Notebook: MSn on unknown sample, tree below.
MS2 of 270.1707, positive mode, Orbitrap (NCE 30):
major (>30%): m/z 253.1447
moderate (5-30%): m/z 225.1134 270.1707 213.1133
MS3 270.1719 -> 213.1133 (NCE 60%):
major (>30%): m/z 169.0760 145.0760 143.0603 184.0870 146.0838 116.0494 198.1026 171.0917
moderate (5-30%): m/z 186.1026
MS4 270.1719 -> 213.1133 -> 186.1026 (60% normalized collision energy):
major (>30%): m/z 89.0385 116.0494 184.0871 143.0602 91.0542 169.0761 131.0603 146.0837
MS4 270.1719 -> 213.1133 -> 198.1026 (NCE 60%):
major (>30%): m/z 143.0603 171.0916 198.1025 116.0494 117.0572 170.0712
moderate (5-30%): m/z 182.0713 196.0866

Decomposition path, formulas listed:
C15H20N5+ -(C3H7N)-> C12H13N4+ -(CHN)-> C11H12N3+
C15H20N5+ -(C3H7N)-> C12H13N4+ -(HN)-> C12H12N3+
adduct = [M+H]+
formula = C15H19N5
smiles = Cc1ccc2nc(NCCCN)c3ncc(C)n3c2c1
